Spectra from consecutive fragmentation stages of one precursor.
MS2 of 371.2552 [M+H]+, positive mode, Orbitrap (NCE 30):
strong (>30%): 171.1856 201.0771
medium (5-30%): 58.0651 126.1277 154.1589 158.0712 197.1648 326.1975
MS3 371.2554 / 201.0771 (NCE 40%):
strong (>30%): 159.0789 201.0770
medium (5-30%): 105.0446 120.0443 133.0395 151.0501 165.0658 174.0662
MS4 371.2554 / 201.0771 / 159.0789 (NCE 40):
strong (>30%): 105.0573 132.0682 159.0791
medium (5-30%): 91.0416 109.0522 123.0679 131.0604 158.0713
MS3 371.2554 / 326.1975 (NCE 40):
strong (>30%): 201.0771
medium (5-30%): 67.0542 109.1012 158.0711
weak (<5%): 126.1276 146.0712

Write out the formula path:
C20H31N6O+, minus C10H22N2 gives C10H9N4O+, minus CNO gives C9H9N3+
C20H31N6O+, minus C2H7N gives C18H24N5O+
formula	C20H30N6O
smiles	CN(C)C(CNC(=O)NCc1ccc(-n2ccnc2)nc1)C1CCCCC1
